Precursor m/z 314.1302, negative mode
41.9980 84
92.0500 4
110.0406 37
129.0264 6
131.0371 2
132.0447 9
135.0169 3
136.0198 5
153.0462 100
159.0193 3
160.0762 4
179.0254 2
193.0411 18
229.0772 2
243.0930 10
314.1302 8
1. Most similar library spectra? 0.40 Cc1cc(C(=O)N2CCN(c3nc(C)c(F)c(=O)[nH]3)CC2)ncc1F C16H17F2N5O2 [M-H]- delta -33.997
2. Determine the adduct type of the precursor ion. [M-H]-
3. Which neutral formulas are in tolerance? C17H18FN3O2 (-2.6 ppm), C12H27ClNO4P (+2.7 ppm), C12H21N5O3S (+3.1 ppm), C11H23ClFN3O4 (+4.3 ppm); 20 CHNOPSFCl formulas within 5 ppm
4. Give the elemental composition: C17H18FN3O2
5. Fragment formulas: 160.0762 C10H10NO-, 132.0447 C8H6NO-, 110.0406 C6H5FN-, 92.0500 C6H6N-, 41.9980 CNO-
6. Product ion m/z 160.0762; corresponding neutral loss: C7H7FN2O
7. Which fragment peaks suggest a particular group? 41.9980 = cyanate
8. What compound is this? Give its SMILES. Fc1ccc(NC(=O)CN(CC)c2ccccc2)cc1C(N)=O
9. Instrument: Orbitrap ID-X
10. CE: NCE 45
